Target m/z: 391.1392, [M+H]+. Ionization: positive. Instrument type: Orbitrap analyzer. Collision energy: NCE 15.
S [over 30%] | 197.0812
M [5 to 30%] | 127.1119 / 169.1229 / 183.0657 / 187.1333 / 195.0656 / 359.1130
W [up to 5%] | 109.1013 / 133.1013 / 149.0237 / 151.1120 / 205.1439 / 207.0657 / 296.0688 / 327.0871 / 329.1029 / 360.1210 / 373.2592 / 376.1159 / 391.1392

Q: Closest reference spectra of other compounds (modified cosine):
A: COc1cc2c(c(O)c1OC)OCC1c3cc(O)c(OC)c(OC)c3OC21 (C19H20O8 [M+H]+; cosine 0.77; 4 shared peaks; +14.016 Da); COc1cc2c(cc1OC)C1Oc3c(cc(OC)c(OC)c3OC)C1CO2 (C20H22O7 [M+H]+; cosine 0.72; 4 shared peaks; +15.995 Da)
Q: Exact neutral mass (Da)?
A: 390.1315
Q: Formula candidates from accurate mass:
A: C13H22N6O6S (-0.6 ppm), C13H28ClN2O7P (-0.9 ppm), C20H22O8 (+1.2 ppm), C11H16F2N10O4 (-1.2 ppm), C16H21F3N4O2S (-4.6 ppm); 71 CHNOPSFCl formulas within 5 ppm
Q: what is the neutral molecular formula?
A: C20H22O8
Q: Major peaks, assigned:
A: 359.1130 C19H19O7+, 327.0871 C18H15O6+, 197.0812 C10H13O4+, 195.0656 C10H11O4+, 183.0657 C9H11O4+, 169.1229 C10H17O2+, 151.1120 C10H15O+
Q: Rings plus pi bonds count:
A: 10
